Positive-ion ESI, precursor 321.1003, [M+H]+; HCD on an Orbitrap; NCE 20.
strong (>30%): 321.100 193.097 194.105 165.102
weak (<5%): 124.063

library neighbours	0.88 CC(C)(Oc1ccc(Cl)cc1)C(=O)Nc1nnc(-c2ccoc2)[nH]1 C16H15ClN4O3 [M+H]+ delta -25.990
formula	C16H17ClN2O3
fragments	194.105 C10H14N2O2+; 193.097 C10H13N2O2+; 165.102 C9H13N2O+
smiles	COc1ccc(NC(=O)C(C)(C)Oc2ccc(Cl)cc2)cn1
